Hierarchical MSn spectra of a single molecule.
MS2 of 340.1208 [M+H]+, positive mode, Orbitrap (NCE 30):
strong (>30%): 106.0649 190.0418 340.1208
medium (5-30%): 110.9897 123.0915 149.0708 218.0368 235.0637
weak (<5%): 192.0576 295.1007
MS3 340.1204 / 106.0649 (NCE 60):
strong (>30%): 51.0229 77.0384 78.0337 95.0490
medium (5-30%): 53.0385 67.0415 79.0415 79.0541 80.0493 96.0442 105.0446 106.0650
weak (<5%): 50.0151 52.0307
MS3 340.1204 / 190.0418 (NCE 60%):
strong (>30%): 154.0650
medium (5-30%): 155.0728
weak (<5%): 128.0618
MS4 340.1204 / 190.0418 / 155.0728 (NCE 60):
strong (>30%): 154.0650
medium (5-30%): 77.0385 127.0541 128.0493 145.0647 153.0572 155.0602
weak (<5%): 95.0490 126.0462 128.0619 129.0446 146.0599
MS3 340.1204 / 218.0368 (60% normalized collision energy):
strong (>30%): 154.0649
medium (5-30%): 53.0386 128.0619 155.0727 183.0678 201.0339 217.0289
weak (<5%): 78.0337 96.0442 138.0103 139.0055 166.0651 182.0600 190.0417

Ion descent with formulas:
C19H19ClN3O+, minus C12H11ClN2O gives C7H8N+
C19H19ClN3O+, minus C8H10N2O gives C11H9ClN+, minus Cl gives C11H9N+
C19H19ClN3O+, minus C7H10N2 gives C12H9ClNO+
Which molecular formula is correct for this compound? C19H18ClN3O. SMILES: c1cc(CC(=O)NC(C)c2cccnc2)n(-c2cccc(Cl)c2)c1.
